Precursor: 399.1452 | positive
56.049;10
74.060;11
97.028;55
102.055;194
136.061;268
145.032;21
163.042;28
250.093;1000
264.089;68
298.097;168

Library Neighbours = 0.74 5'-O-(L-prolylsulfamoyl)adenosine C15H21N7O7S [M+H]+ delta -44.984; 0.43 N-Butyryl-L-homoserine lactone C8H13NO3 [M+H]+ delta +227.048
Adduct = [M]+
Formula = C15H23N6O5S+
Class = 5-deoxyribonucleosides / 5-deoxy-5-thionucleosides
Np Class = Carbohydrates; Nucleosides; Purine nucleos(t)ides
Smiles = C[S+](CCC(N)C(=O)O)CC1OC(n2cnc3c(N)ncnc32)C(O)C1O
Name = S-adenosyl-L-methionine
Instrument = Orbitrap ID-X
Collision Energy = 20% (normalized)
